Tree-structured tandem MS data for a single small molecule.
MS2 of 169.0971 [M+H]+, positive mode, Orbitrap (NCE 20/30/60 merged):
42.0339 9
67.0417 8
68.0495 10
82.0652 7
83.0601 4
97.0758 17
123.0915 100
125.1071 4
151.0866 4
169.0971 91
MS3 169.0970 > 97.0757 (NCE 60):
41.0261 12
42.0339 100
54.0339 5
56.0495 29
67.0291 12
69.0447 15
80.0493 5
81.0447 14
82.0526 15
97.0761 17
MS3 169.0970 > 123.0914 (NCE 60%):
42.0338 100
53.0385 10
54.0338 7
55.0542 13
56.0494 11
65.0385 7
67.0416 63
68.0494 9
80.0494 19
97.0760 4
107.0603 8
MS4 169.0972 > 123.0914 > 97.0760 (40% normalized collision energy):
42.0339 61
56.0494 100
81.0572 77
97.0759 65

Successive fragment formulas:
C8H13N2O2+ -(C3H4O2)-> C5H9N2+
C8H13N2O2+ -(CH2O2)-> C7H11N2+ -(C2H2)-> C5H9N2+
{"formula": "C8H12N2O2", "smiles": "Cc1n[nH]c(C)c1C(C)C(=O)O"}
